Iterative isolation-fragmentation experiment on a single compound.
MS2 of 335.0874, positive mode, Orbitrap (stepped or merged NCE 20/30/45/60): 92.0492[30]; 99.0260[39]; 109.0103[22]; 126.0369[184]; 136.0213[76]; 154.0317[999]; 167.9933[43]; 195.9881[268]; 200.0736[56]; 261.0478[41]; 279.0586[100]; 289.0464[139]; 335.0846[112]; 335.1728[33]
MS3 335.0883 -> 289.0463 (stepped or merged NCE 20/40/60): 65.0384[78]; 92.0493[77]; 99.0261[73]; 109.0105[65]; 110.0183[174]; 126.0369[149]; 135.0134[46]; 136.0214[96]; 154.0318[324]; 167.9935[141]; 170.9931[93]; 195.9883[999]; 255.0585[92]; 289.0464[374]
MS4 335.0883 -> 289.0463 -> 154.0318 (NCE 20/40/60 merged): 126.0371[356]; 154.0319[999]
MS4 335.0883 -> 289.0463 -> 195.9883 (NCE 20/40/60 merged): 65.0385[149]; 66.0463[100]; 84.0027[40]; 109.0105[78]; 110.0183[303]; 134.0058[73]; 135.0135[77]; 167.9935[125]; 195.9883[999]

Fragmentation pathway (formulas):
C16H19N2O2S2+ -(C2H6O)-> C14H13N2OS2+ -(C7H5NS)-> C7H8NOS+
C16H19N2O2S2+ -(C2H6O)-> C14H13N2OS2+ -(C6H7N)-> C8H6NOS2+
So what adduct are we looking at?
[M+H]+
Formula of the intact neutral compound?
C16H18N2O2S2
Report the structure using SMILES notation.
CCOC(=O)c1c(NC(=S)Nc2ccccc2)sc(C)c1C
